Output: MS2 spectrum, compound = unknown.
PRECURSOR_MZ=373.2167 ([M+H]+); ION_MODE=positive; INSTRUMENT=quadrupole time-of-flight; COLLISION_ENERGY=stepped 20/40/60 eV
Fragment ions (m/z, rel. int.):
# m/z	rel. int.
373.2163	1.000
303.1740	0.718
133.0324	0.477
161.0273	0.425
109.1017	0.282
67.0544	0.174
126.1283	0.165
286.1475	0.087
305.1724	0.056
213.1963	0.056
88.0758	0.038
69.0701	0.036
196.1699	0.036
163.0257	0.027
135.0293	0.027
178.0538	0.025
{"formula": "C18H32N2O4S", "smiles": "CCCC(=O)NCC1CCC(CNC(=O)C2CCS(=O)(=O)CC2)CC1"}
